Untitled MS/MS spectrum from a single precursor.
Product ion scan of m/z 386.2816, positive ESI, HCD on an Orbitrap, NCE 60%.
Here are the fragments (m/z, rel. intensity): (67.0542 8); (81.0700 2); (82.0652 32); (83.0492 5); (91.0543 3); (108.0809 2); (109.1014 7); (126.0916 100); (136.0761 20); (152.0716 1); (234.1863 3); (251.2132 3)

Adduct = [M+H]+
Neutral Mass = 385.2729
Precursor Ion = C23H36N3O2+
Fragments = 136.0761 C8H10NO+, 126.0916 C7H12NO+, 109.1014 C8H13+, 82.0652 C5H8N+, 67.0542 C5H7+
Formula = C23H35N3O2
Rdbe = 8
Groups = amide; piperidine
Name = N-[2-(CYCLOHEX-1-EN-1-YL)ETHYL]-2-[1-(3,4,5-TRIMETHYL-1H-PYRROLE-2-CARBONYL)PIPERIDIN-4-YL]ACETAMIDE
Smiles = Cc1[nH]c(C(=O)N2CCC(CC(=O)NCCC3=CCCCC3)CC2)c(C)c1C
